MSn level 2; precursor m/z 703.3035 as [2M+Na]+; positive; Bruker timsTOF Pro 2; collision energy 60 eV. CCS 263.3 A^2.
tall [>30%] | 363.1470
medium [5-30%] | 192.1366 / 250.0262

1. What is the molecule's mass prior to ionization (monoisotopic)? 340.1569
2. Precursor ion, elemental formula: C30H48N8NaO6S2+
3. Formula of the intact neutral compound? C15H24N4O3S
4. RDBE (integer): 6
5. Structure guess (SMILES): CN(C)S(=O)(=O)c1ccc(NC(=O)N2CC(C(C)(C)C)C2)nc1
